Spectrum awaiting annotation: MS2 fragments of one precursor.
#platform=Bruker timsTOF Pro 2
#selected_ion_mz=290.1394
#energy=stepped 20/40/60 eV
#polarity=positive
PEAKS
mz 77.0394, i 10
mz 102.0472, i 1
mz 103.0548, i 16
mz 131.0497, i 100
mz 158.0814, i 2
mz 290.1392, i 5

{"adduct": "[M+H]+", "neutral_mass": "289.1314", "formula": "C16H19NO4", "name": "methyl 1-[(1-benzofuran-3-yl)methyl]-3-hydroxypiperidine-2-carboxylate", "smiles": "COC(=O)C1C(O)CCCN1Cc1coc2ccccc12"}
